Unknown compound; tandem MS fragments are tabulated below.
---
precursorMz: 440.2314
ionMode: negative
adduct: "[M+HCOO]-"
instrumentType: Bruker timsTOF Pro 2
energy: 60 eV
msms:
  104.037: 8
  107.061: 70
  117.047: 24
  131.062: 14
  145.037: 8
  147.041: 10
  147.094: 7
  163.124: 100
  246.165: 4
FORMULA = C22H29N5O2
SMILES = CC(C)Cn1ncc(C(=O)NC2CCN(c3ccccc3C(N)=O)C2)c1C1CC1
